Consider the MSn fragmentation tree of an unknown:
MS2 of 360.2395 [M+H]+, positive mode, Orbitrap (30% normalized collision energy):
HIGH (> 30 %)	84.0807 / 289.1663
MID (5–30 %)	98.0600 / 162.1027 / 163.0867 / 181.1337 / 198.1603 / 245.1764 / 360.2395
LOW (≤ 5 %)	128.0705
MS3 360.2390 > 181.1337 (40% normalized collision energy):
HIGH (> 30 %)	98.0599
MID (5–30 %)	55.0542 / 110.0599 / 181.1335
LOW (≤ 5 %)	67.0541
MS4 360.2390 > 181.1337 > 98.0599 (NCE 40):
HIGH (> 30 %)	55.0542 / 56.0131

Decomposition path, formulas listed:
C19H30N5O2+ -(C9H13N3O)-> C10H17N2O+ -(C5H9N)-> C5H8NO+
formula	C19H29N5O2
smiles	O=C(Cc1n[nH]c2c1CCCC2)NC1CCCN(C(=O)N2CCCC2)C1
